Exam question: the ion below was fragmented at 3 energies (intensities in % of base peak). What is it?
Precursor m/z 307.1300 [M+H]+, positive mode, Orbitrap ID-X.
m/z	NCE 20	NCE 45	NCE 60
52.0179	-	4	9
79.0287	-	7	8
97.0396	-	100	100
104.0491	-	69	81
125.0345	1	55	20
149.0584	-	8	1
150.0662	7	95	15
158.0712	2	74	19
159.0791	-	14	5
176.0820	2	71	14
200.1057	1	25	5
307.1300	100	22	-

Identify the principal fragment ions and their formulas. 159.0791 C9H9N3+, 158.0712 C9H8N3+, 150.0662 C7H8N3O+. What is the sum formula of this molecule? C16H14N6O. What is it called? [3-PHENYL-5,6-DIHYDRO[1,2,4]TRIAZOLO[4,3-A]PYRAZIN-7(8H)-YL](2-PYRAZINYL)METHANONE. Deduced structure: O=C(c1cnccn1)N1CCn2c(nnc2-c2ccccc2)C1.
